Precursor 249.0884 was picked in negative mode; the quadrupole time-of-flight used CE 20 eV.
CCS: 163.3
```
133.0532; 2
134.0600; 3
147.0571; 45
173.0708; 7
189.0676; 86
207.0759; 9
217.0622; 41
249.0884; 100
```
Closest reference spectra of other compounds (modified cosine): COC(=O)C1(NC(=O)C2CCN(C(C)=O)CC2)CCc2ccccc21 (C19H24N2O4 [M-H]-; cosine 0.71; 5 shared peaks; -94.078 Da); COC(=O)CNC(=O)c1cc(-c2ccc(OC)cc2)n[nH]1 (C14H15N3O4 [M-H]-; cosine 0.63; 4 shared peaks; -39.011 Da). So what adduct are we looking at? [M-H]-. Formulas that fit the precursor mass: C12H20ClFS (-0.6 ppm), C12H14N2O4 (+1.3 ppm), C10H16F2N2OS (+2.1 ppm), C13H15FN2S (+6.7 ppm), C12H17ClF2O (+8.3 ppm); 16 CHNOPSFCl formulas within 10 ppm. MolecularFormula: C12H14N2O4. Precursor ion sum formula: C12H13N2O4-. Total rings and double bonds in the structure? 7. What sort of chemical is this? Organic acids and derivatives / Carboxylic acids and derivatives. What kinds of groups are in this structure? ester, amide, methoxy, benzene ring. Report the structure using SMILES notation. COC(=O)CNC(=O)c1ccc(NC(C)=O)cc1. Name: methyl 2-[(4-acetamidophenyl)formamido]acetate.
